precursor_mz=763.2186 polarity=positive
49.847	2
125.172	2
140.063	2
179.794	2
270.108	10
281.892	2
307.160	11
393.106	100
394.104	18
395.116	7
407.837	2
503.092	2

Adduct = [2M+Na]+
Formula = C15H22N4O3S2
Smiles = CC(C)(C)c1ccc(S(=O)(=O)N2CCC(c3nc(=O)[nH][nH]3)CC2)s1
Name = 5-{1-[(5-tert-butylthiophen-2-yl)sulfonyl]piperidin-4-yl}-2,3-dihydro-1H-1,2,4-triazol-3-one
Instrument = Bruker timsTOF Pro 2
Collision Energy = 60 eV
Ccs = 278.6
